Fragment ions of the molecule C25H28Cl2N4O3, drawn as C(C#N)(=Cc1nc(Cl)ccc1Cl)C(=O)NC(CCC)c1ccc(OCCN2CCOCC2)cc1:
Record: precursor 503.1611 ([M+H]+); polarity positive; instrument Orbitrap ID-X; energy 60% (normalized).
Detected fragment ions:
Dominant at m/z 114.0913 [C6H12NO+].
Intermediate at m/z 70.0650 [C4H8N+],84.0806 [C5H10N+].
Minor at m/z 86.0962 [C5H12N+].
